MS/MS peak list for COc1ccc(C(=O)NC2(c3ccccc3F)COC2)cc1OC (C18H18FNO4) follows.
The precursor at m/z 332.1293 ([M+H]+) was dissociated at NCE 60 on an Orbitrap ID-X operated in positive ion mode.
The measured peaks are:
165.054 (100%) "C9H9O3+" / 103.054 (67%) "C8H7+"
95.049 (57%) "C6H7O+" / 122.036 (43%) "C7H6O2+"
79.054 (43%) "C6H7+" / 155.070 (43%)
164.070 (40%) "C9H10NO2+" / 94.041 (29%) "C6H6O+"
